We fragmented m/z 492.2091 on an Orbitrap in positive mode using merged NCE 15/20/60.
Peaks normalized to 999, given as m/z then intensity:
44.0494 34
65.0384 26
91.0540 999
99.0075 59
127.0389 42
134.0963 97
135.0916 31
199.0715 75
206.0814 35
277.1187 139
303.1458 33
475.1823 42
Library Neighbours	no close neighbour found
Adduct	[M+H]+
Formula	C22H29N5O8
Fragments	277.1187 C14H17N2O4+, 134.0963 C9H12N+, 91.0540 C7H7+
Groups	ester; amide; carbamate; benzene ring
Smiles	CCOC(=O)C=CC(=O)N(CC(N)=O)NC(=O)C(C)NC(=O)C(C)NC(=O)OCc1ccccc1
